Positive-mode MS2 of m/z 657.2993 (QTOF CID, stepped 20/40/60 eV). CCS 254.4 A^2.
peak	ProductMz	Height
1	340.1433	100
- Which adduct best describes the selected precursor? [2M+Na]+
- What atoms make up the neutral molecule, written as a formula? C17H20FN3O2
- Product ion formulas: 340.1433 C17H20FN3NaO2+
